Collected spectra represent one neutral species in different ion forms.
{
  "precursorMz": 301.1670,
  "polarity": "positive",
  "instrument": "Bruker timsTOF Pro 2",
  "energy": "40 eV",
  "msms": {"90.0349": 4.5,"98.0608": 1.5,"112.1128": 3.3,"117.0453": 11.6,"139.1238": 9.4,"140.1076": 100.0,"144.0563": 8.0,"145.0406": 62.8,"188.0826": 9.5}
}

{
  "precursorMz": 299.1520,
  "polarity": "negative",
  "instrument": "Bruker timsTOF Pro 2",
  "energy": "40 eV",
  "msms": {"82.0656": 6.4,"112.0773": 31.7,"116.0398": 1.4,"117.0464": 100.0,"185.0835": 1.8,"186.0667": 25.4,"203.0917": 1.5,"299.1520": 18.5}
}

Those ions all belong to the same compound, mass 300.1597 from 301.1670 as [M+H]+; 300.1593 from 299.1520 as [M-H]-.
Formula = C16H20N4O2
Fragments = from the [M+H]+ precursor, 188.0826 C10H10N3O+, 145.0406 C8H5N2O+, 140.1076 C8H14NO+, 139.1238 C8H15N2+, 117.0453 C7H5N2+
Smiles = O=C(NCCN1CCCCCC1=O)c1cccc2cn[nH]c12
Name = N-[2-(2-oxoazepan-1-yl)ethyl]-1H-indazole-7-carboxamide
